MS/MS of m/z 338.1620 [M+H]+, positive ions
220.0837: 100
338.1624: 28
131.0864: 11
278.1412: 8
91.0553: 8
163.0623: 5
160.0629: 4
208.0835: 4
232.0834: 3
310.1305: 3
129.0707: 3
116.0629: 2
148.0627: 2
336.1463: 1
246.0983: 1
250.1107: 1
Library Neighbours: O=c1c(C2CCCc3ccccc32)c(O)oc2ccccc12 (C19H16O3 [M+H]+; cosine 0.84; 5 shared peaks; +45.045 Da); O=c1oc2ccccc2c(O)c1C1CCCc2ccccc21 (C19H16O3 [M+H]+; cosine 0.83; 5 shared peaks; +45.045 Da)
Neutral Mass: 337.1539
Candidate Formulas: C9H21FN9O2P (+2.2 ppm), C18H19N5O2 (+2.5 ppm), C18H27NOS2 (+3.9 ppm), C13H19F4N5O (+6.4 ppm), C16H29Cl2NO2 (-8.3 ppm); 37 CHNOPSFCl formulas within 10 ppm
Formula: C18H19N5O2
Fragments: 278.1412 C16H16N5+, 220.0837 C9H10N5O2+, 131.0864 C10H11+
Rdbe: 12
Groups: ester, methoxy, benzene ring, pyrrolidine, pyrazole, pyrimidine
Smiles: COC(=O)Cn1ncc2c(N3CCC(c4ccccc4)C3)ncnc21
Instrument: Bruker timsTOF Pro 2
Collision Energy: 40 eV
Ccs: 185.0
